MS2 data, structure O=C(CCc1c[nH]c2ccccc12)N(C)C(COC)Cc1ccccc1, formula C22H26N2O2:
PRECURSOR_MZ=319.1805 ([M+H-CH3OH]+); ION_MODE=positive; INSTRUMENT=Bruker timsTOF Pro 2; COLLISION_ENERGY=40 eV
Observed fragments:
91.053 3 C7H7+
103.055 3 C8H7+
117.070 16 C9H9+
130.065 100 C9H8N+
131.076 2
148.114 6
190.122 14 C12H16NO+
191.130 2 C12H17NO+
Ion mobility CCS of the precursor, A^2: 171.5
